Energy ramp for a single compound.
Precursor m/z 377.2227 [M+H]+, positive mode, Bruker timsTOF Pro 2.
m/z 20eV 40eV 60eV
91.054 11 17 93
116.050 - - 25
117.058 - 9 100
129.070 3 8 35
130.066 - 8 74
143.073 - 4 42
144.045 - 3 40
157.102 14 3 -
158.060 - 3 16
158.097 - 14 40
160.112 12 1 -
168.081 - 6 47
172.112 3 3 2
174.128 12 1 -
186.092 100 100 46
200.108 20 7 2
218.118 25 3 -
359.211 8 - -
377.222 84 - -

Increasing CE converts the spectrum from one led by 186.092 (C12H12NO+) to one led by 117.058 (C8H7N+).
Annotate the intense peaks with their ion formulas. 218.118 C13H16NO2+, 200.108 C13H14NO+, 186.092 C12H12NO+, 174.128 C12H16N+, 168.081 C12H10N+, 160.112 C11H14N+, 158.097 C11H12N+, 158.060 C10H8NO+
Top-ranked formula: C24H28N2O2
Proposed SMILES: CCCn1c(C(=O)N2CCCC(CO)(c3ccccc3)C2)cc2ccccc21
